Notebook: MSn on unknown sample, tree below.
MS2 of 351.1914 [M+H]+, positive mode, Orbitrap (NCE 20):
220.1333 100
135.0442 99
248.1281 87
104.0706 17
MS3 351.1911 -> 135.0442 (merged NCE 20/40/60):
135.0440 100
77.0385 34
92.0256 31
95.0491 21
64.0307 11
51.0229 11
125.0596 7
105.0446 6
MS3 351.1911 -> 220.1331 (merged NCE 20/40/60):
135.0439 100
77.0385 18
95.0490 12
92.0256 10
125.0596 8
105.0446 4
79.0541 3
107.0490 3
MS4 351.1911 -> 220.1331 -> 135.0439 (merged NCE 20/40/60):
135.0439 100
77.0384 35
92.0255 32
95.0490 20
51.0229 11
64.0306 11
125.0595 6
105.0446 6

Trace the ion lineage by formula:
C18H27N2O5+ -(C10H20N2O3)-> C8H7O2+
C18H27N2O5+ -(C5H9NO3)-> C13H18NO2+ -(C5H11N)-> C8H7O2+
1. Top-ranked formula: C18H26N2O5
2. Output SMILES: COC(=O)CCNC(=O)C(CC(C)C)NC(=O)c1ccc(OC)cc1
